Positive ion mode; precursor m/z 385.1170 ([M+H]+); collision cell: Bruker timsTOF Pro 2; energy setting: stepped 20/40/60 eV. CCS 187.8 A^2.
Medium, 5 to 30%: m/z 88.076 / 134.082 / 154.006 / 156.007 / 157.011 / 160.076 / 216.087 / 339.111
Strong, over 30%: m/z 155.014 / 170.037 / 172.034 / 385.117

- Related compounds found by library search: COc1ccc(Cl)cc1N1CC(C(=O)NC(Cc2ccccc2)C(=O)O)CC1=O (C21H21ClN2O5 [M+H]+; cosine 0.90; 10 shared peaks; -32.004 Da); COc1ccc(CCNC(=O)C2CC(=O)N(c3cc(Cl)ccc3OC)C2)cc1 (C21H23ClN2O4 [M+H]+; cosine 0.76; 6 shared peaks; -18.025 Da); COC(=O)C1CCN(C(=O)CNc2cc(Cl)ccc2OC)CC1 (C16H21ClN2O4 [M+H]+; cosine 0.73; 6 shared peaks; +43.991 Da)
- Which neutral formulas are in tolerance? C17H21ClN2O6 (+2.4 ppm), C14H26FN2O3PS2 (-2.4 ppm), C24H14F2N2O (+6.0 ppm); 158 CHNOPSFCl formulas within 10 ppm
- Proposed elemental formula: C17H21ClN2O6
- Loss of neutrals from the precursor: CH2O2 (formic acid (or H2O + CO)) to 339.111
- Molecular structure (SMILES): O(C)CC(C)(NC(=O)C1CC(=O)N(c2cc(Cl)ccc2OC)C1)C(=O)O
